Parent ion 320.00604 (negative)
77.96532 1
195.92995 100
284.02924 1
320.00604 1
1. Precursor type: [M-H]-
2. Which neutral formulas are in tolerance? C14H11NO4S2 (+1.1 ppm), C9H18Cl2NO3PS (+3.5 ppm), C9H12ClN5O2S2 (+3.8 ppm), C11H9F2NO6S (+4.5 ppm), C10H10F2N3O3PS (-4.8 ppm); 39 CHNOPSFCl formulas within 5 ppm
3. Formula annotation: C9H12ClN5O2S2
4. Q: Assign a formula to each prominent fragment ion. 195.92995 C4H3ClNO2S2-
5. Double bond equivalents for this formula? 6
6. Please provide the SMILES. CN(C)c1n[nH]c(CNS(=O)(=O)c2sccc2Cl)n1
7. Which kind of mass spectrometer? Orbitrap ID-X
8. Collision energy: NCE 20%
